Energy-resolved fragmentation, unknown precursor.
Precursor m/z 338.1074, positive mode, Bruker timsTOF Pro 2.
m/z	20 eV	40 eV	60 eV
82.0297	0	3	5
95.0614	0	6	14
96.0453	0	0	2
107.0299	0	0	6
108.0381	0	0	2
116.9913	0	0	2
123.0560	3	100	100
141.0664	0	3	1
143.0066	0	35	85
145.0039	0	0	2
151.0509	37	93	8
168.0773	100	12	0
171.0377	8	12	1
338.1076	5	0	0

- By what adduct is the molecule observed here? [M+H]+
- Base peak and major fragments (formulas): 171.0377 C9H9ClF+, 168.0773 C7H10N3O2+, 151.0509 C7H7N2O2+
- Elemental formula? C16H17ClFN3O2
- What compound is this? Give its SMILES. Cc1nc(C(=O)NC(C)(C)c2cccc(Cl)c2F)c(=O)[nH]c1C
- Name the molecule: N-[2-(3-chloro-2-fluorophenyl)propan-2-yl]-5,6-dimethyl-3-oxo-3,4-dihydropyrazine-2-carboxamide
